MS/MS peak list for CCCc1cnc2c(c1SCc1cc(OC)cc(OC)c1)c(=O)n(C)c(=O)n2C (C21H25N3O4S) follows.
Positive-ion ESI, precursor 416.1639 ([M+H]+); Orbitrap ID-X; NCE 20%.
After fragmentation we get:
151.0752:350 264.0802:46 265.0880:95 416.1634:999
